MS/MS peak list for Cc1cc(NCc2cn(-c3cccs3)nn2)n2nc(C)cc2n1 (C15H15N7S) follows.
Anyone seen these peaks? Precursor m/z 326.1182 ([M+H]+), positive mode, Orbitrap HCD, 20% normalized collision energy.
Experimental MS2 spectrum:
peaks <- data.frame(moz = c(122.071, 136.022, 163.098, 175.098, 189.114, 199.098, 200.106, 201.048, 265.132, 298.112, 326.118),
  int = c(60, 873, 1000, 128, 73, 40, 54, 30, 22, 400, 707),
  annotation = c(NA, NA, "C8H11N4+", "C9H11N4+", NA, NA, NA, NA, NA, NA, "C15H16N7S+"))
